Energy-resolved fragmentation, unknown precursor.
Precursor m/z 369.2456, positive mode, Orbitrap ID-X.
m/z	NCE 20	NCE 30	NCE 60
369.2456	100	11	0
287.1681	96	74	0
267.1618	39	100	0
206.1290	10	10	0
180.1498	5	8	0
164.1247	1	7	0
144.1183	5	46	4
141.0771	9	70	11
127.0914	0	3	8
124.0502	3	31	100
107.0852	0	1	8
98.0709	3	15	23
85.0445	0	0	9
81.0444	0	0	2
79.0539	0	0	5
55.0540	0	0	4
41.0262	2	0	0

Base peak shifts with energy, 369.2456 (C19H31F2N4O+) first, then 124.0502 (C5H6N3O+) at the top of the ramp.
What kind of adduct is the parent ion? [M+H]+. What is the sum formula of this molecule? C19H30F2N4O. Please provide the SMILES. Cc1cn(C2CCCCC2)nc1NC(=O)NC(C)C1CCC(F)(F)CC1.
